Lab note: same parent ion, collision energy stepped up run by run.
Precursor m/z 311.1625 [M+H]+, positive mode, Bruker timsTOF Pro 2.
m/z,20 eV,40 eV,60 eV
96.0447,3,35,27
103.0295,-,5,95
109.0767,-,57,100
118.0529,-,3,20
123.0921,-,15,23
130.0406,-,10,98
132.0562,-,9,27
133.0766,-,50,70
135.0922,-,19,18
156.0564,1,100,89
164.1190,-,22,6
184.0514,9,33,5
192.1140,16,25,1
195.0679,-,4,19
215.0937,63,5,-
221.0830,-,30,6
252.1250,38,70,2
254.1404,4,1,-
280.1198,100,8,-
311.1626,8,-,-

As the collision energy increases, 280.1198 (C15H14N5O+) gives way to 109.0767 (C6H9N2+) as the dominant ion.
1. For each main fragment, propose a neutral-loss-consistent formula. 280.1198 C15H14N5O+; 252.1250 C14H14N5+; 221.0830 C13H9N4+; 215.0937 C11H11N4O+; 195.0679 C11H7N4+; 192.1140 C10H14N3O+; 184.0514 C10H6N3O+; 164.1190 C9H14N3+
2. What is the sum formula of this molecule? C16H18N6O
3. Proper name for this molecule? 6-{[(2S,3R)-2-(1,5-dimethyl-1H-pyrazol-4-yl)-1-methyl-5-oxopyrrolidin-3-yl]amino}pyridine-3-carbonitrile
4. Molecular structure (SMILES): Cc1c(C2C(Nc3ccc(C#N)cn3)CC(=O)N2C)cnn1C
